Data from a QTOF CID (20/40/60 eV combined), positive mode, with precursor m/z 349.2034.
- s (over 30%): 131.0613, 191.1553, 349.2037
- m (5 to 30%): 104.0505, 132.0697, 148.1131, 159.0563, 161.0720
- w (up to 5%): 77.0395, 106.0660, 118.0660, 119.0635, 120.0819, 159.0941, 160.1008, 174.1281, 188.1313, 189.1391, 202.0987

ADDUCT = [M+H]+
PRECURSOR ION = C21H25N4O+
FORMULA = C21H24N4O
RDBE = 12
SMILES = c1ccc(N2CCN(C(=O)Cc3c[nH]c4ncccc34)C(CC)C2)cc1
NAME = 1-(2-ethyl-4-phenylpiperazin-1-yl)-2-{1H-pyrrolo[2,3-b]pyridin-3-yl}ethan-1-one
